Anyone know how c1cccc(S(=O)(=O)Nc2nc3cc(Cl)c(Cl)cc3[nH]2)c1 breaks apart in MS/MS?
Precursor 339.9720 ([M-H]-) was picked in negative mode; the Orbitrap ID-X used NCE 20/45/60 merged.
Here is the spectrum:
63.9618=24.9
93.0339=6.9
127.0169=2.8
141.0006=82.8
162.9936=2.4
198.9698=74.9
276.0084=12.0
339.9700=100.0
